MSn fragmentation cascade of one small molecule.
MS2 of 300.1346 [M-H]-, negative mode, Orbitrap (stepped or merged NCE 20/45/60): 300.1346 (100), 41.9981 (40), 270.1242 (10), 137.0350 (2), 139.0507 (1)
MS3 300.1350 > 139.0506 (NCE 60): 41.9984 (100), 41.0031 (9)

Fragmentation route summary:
C16H18N3O3- -(C10H11NO)-> C6H7N2O2-
Formula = C16H19N3O3
Smiles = O=c1cc(C2CCN(CC(O)c3ccccc3)C2)[nH]c(=O)[nH]1
